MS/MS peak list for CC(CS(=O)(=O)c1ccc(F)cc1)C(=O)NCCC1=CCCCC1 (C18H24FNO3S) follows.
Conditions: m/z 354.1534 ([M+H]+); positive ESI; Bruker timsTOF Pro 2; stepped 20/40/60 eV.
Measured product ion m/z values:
95.030   4 C6H4F+
109.102   14 C8H13+
115.002   12 C5H4FS+
142.997   100 C6H4FOS+
229.034   53 C10H10FO3S+
246.060   22 C10H13FNO3S+
258.061   5 C11H13FNO3S+
354.154   60 C18H25FNO3S+
Collision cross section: 180.5
